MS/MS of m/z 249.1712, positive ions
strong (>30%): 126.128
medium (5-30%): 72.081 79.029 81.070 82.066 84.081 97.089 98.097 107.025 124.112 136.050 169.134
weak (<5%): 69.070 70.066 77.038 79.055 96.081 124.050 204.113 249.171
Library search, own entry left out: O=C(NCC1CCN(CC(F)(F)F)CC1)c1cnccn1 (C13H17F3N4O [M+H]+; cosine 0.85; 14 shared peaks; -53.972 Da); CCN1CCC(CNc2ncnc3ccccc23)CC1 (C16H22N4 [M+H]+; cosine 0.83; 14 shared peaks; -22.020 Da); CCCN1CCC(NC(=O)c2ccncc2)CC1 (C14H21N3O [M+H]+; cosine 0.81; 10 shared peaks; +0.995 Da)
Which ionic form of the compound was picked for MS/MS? [M+H]+
Neutral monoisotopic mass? 248.1637
What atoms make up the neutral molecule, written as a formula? C13H20N4O
Formula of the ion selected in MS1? C13H21N4O+
Product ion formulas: 169.134 C9H17N2O+; 126.128 C8H16N+; 107.025 C5H3N2O+; 98.097 C6H12N+; 79.029 C4H3N2+
Index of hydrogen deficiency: 6
Proposed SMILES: CCN1CCC(CNC(=O)c2cnccn2)CC1
Which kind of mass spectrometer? Bruker timsTOF Pro 2
CE: 40 eV
Collision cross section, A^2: 155.4
